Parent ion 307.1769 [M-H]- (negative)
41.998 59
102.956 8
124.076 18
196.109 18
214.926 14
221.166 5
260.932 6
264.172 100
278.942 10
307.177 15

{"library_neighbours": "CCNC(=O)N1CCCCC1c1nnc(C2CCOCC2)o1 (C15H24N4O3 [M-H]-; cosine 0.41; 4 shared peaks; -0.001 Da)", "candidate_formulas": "C10H25ClN8O (+0.6 ppm), C9H25N8O2P (+1.2 ppm), C13H26F2N4S (-1.5 ppm), C15H24N4O3 (-2.2 ppm), C14H28O7 (+2.2 ppm); 7 CHNOPSFCl formulas within 5 ppm", "formula": "C15H24N4O3", "fragments": "196.109 C9H14N3O2-; 124.076 C7H10NO-; 41.998 CNO-", "rdbe": "6", "smiles": "CC(C)(C)n1cc(CNC(=O)NCC2CCC2)c(=O)[nH]c1=O", "instrument": "Orbitrap ID-X", "collision_energy": "stepped or merged NCE 15/20/60"}
